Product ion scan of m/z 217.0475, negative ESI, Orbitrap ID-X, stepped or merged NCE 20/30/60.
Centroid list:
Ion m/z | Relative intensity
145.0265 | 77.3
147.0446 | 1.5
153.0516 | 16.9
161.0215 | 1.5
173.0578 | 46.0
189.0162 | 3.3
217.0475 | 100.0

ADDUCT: [M-H]-
CANDIDATE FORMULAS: C8H6N6O2 (-2.0 ppm), C13H8F2O (+2.1 ppm), C10H9F3O2 (-3.2 ppm), C7H10N2O6 (+4.1 ppm); 6 CHNOPSFCl formulas within 5 ppm
FORMULA: C10H9F3O2
FRAGMENTS: 173.0578 C9H8F3-; 153.0516 C9H7F2-; 145.0265 C7H4F3-
SMILES: O=C(O)CCc1cccc(C(F)(F)F)c1
